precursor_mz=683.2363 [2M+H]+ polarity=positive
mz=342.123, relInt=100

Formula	C16H15F4N3O
Instrument	Bruker timsTOF Pro 2
Collision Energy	40 eV
Ccs	243.7
